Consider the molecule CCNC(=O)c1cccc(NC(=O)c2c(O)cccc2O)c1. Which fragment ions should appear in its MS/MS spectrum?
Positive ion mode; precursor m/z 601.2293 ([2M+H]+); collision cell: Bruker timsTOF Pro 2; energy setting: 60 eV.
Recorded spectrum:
s, >30% at m/z 165.103 [C9H13N2O+].
m, 5-30% at m/z 94.065 [C6H8N+]; 120.044 [C7H6NO+]; 137.023 [C7H5O3+]; 256.060 [C14H10NO4+].
w, <5% at m/z 166.113.
CCS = 232.1
